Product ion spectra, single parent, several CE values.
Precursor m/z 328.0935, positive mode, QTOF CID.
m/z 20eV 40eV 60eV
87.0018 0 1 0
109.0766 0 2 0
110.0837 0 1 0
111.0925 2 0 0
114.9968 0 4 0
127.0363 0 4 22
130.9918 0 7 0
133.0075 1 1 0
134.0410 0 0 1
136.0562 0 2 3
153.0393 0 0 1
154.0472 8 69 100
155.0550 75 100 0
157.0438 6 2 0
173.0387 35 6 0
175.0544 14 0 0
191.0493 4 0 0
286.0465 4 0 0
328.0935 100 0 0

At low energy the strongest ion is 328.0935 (C14H16F2N3O2S+), but at high energy 154.0472 (C8H6F2N+) outgrows it.
- Which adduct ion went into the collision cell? [M+H]+
- Annotate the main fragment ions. 154.0472 C8H6F2N+, 127.0363 C7H5F2+
- Best-fit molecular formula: C14H15F2N3O2S
- Inferred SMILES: CC(C)n1cnc(S(=O)(=O)N2CCc3c(F)cc(F)cc32)c1
